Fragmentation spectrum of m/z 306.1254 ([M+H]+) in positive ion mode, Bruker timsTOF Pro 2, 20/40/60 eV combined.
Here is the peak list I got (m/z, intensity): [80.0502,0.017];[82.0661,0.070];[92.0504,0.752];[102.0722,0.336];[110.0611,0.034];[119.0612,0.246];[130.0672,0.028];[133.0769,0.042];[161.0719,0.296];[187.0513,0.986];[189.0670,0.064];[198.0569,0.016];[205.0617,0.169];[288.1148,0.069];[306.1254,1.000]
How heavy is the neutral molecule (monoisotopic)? 305.1176. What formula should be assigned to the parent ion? C15H17FN3O3+. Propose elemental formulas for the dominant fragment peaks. 288.1148 C15H15FN3O2+, 102.0722 C5H9FN+, 82.0661 C5H8N+. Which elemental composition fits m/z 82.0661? C5H8N+. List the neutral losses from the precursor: H2O (water) to 288.1148. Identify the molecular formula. C15H16FN3O3. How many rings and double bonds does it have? 9. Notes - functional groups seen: amide; alcohol; pyridine; pyrrolidine; pyrimidine. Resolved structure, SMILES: Cc1ccn2c(=O)c(C(=O)N3CC(F)CC3CO)cnc2c1.
